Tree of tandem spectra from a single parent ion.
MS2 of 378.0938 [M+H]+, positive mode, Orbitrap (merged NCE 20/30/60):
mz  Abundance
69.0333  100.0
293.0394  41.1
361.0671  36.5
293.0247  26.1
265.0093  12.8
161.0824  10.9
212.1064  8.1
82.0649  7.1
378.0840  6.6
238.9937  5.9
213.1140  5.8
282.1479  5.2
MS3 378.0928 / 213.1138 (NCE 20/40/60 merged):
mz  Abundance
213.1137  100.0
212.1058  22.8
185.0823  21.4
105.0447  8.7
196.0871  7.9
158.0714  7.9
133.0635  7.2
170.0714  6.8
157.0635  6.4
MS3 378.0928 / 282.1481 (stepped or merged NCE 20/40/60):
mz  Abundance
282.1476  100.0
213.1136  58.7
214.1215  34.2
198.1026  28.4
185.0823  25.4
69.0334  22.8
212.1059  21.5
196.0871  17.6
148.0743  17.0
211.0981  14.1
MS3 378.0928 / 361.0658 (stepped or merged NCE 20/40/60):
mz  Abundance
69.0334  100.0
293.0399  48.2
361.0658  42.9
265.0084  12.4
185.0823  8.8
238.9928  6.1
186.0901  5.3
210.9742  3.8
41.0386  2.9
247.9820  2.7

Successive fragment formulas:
C16H21BrN5O+, minus C4H8BrNO gives C12H13N4+
C16H21BrN5O+, minus BrH3N gives C16H18N4O+
C16H21BrN5O+, minus H3N gives C16H18BrN4O+
State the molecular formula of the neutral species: C16H20BrN5O
Translate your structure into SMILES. NC1CCCN(c2c(Br)cnc3[nH]cc(NC(=O)C4CC4)c23)C1
